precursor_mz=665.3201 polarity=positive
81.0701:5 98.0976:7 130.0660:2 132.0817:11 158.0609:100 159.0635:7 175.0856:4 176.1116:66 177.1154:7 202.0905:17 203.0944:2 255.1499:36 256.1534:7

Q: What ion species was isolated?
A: [2M+H]+
Q: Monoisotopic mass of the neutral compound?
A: 332.1558
Q: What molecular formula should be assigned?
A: C18H24N2O2S
Q: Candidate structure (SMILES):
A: CCS(=O)C1CCCC(NC(=O)c2c(C)[nH]c3ccccc23)C1
Q: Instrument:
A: Bruker timsTOF Pro 2
Q: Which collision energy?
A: 60 eV
Q: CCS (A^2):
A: 252.3
